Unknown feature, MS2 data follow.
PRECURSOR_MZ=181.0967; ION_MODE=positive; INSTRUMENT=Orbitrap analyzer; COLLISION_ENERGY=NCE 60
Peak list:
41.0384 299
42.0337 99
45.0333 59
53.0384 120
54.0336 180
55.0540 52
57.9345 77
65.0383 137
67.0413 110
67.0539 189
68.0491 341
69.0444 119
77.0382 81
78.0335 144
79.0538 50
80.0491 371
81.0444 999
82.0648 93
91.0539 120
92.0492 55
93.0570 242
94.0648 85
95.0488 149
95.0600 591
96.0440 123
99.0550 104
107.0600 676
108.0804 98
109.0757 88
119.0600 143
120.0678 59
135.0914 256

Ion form [M+H]+; neutral M computed as 181.0967 - 1.0073 = 180.0894.
Note: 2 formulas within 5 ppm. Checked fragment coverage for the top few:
C4H13ClN6 +2.2 ppm, 7%
C9H12N2O2 -2.5 ppm, 99%
C4H13ClN6 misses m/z 107.0600; C9H12N2O2 gets it as C6H7N2+.
Formula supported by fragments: C9H12N2O2, -2.5 ppm, RDBE 5.
Candidate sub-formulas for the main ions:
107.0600 C6H7N2+, loss of C3H6O2
95.0600 C5H7N2+, loss of C4H6O2
81.0444 C4H5N2+, loss of C5H8O2
80.0491 C5H6N+, loss of C4H7NO2
41.0384 C3H5+, loss of C6H8N2O2
Result: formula C9H12N2O2, SMILES CC(C(=O)O)n1ccc(C2CC2)n1
